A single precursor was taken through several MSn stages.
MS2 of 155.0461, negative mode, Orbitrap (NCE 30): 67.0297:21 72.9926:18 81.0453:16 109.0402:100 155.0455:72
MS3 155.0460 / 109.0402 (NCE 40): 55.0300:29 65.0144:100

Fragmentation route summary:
C6H7N2O3-, minus CH2O2 gives C5H5N2O-
Q: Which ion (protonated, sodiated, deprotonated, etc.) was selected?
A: [M-H]-
Q: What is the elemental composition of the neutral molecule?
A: C6H8N2O3
Q: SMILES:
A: Cn1cncc1C(O)C(=O)O
